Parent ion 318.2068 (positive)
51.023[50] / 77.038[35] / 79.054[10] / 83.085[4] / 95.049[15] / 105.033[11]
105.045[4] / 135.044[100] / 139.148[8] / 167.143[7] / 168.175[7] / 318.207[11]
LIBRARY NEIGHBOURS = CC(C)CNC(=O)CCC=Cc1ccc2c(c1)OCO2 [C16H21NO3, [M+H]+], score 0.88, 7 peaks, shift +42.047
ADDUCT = [M+H]+
FORMULA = C19H27NO3
FRAGMENTS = 168.175 C11H22N+; 139.148 C10H19+; 135.044 C8H7O2+; 105.033 C7H5O+; 95.049 C6H7O+; 79.054 C6H7+; 77.038 C6H5+; 51.023 C4H3+
RDBE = 7
GROUPS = amide, benzene ring
SMILES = CCCCC1CCC(C(=O)NCc2ccc3c(c2)OCO3)CC1
INSTRUMENT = Orbitrap ID-X, MSn scans merged into one pseudo-MS2
COLLISION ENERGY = merged NCE 15/20/40/60
